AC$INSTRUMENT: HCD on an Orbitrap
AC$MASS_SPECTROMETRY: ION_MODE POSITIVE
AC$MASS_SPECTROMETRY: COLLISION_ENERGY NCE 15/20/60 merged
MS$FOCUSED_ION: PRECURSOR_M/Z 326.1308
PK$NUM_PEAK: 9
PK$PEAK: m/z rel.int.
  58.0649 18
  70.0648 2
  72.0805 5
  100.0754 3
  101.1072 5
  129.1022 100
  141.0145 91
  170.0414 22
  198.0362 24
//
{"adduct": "[M+H]+", "formula": "C15H17F2N3O3", "smiles": "C(=O)(CNC(=O)c1ccc(F)cc1F)N1CC(=O)N(C)C(C)C1"}
